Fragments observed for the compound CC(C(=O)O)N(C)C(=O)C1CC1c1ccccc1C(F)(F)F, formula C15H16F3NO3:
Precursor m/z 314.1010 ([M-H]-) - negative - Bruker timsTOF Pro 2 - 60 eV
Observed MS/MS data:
(145.0270,1000)|(125.0401,947)|(68.9959,642) <CF3->|(115.0556,229) <C9H7->|(145.0469,220)|(102.0562,172) <C4H8NO2->|(211.0399,166)|(114.0483,165)|(182.0351,157)|(123.0236,135) <C10H3->|(124.0320,132) <C10H4->|(171.0259,127)
